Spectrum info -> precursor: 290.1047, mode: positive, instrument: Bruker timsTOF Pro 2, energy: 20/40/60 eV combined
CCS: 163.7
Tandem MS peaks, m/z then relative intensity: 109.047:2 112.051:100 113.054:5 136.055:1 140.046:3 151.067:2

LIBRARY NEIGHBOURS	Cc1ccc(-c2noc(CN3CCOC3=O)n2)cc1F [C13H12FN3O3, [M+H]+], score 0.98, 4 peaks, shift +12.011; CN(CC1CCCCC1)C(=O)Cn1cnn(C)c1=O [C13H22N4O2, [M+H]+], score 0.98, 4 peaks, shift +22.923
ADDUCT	[M+H]+
CANDIDATE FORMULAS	C13H12FN5O2 (-0.3 ppm), C9H17F2NO7 (+0.4 ppm), C10H16ClF4N3 (+1.9 ppm), C8H15F4N5S (-3.5 ppm), C7H18Cl2FN7 (-3.6 ppm); 34 CHNOPSFCl formulas within 10 ppm
FORMULA	C13H12FN5O2
PRECURSOR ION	C13H13FN5O2+
FRAGMENTS	112.051 C4H6N3O+
RDBE	10
SMILES	Cc1ccc(-c2noc(Cn3ncn(C)c3=O)n2)cc1F
